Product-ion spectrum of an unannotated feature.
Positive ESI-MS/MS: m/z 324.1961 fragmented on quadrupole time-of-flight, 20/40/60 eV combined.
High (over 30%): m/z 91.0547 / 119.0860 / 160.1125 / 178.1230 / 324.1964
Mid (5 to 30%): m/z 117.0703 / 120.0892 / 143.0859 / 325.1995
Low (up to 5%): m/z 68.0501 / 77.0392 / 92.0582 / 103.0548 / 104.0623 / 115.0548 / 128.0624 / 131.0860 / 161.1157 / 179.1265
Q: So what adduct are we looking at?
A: [M+H]+
Q: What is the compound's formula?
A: C21H25NO2
Q: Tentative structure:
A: Cc1ccc(C)c(CC(=O)N2CCC(CO)(c3ccccc3)C2)c1
